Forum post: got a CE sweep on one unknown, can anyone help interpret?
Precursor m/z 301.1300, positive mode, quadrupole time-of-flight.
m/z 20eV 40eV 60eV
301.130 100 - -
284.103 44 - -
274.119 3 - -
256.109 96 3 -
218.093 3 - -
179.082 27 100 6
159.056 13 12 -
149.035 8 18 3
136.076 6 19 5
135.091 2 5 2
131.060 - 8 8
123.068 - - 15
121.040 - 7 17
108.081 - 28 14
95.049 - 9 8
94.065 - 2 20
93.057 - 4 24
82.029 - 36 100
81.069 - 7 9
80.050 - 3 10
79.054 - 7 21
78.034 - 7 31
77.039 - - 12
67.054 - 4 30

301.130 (C15H17N4O3+) is most intense at low collision energy but is overtaken by 82.029 (C4H4NO+) at high collision energy.
Determine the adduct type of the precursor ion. [M+H]+
Exercise: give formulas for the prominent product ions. 284.103 C15H14N3O3+; 256.109 C14H14N3O2+; 179.082 C9H11N2O2+; 159.056 C9H7N2O+; 149.035 C7H5N2O2+; 136.076 C8H10NO+; 121.040 C6H5N2O+; 108.081 C7H10N+
Neutral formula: C15H16N4O3
2D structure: Cc1cc(C2CCCN2C(=O)c2ccc(C(N)=O)nc2)on1
